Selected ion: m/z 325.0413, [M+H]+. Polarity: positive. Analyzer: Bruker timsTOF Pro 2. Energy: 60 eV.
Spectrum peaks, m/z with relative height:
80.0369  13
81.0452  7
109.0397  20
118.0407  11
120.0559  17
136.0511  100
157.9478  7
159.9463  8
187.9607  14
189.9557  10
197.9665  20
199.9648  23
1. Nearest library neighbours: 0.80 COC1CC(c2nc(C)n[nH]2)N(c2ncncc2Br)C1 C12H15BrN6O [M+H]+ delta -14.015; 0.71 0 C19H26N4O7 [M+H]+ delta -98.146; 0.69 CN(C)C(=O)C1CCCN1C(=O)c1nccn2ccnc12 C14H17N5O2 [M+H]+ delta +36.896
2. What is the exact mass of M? 324.0334
3. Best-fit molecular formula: C11H13BrN6O
4. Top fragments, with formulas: 197.9665 C6H5BrN3+; 157.9478 C4H3BrN2+; 136.0511 C6H6N3O+; 120.0559 C6H6N3+; 118.0407 C6H4N3+; 109.0397 C5H5N2O+; 81.0452 C4H5N2+; 80.0369 C4H4N2+
5. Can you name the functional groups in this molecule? methoxy, pyrrolidine, pyrimidine, aryl bromide
6. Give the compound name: 5-bromo-4-[(2S,4R)-4-methoxy-2-(1H-1,2,4-triazol-5-yl)pyrrolidin-1-yl]pyrimidine
7. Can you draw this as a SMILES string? COC1CC(c2ncn[nH]2)N(c2ncncc2Br)C1
